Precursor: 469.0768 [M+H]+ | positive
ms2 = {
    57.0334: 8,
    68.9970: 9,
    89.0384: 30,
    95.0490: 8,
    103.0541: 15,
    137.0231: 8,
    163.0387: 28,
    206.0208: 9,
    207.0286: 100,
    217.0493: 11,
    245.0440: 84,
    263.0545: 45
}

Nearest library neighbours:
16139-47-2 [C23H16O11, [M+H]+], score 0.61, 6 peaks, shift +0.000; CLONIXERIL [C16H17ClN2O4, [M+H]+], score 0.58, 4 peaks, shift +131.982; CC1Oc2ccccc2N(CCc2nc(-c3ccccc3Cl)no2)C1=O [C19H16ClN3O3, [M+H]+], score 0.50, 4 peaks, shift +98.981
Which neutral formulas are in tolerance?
C15H18ClFN4O10 (-0.1 ppm), C17H21Cl2F2N4O3P (-0.2 ppm), C23H16O11 (+0.6 ppm), C13H14F2N6O11 (+1.4 ppm), C13H13F4N8O5P (+2.7 ppm); 231 CHNOPSFCl formulas within 5 ppm
Q: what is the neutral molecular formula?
C23H16O11
Write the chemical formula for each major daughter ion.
263.0545 C13H11O6+; 245.0440 C13H9O5+; 207.0286 C10H7O5+
Assign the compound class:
Organoheterocyclic compounds > Benzopyrans > 1-benzopyrans
Structural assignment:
O=C(O)c1cc(=O)c2c(OCC(O)COc3cccc4oc(C(=O)O)cc(=O)c34)cccc2o1
Proper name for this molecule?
cromolyn
Which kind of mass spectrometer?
Orbitrap ID-X, MSn scans merged into one pseudo-MS2
Which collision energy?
stepped or merged NCE 20/30/40/60
